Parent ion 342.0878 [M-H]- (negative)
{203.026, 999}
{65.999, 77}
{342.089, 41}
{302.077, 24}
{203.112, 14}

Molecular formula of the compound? C15H13F4N3O2. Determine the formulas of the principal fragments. 203.026 C10H4FN2O2-. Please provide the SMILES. n1c(CC(=O)N(CC(F)(F)F)C2CC2)[nH]c(=O)c2ccc(F)cc12. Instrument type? Bruker timsTOF Pro 2. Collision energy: 20/40/60 eV combined. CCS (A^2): 173.8.
